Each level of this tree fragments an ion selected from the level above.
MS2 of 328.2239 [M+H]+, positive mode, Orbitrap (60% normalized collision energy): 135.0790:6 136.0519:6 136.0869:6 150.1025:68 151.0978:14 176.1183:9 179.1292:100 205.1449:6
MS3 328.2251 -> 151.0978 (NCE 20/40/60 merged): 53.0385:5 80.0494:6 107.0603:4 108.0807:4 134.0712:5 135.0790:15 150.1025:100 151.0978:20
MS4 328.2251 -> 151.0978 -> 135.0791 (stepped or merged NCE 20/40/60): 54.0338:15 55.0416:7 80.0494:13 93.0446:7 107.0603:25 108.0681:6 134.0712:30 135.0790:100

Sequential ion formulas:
C17H26N7+ -(C10H15N3)-> C7H11N4+ -(H2N)-> C7H9N3+
Formula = C17H25N7
Smiles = CCNc1cc(C)nc(N2CCN(c3ncc(CC)cn3)CC2)n1
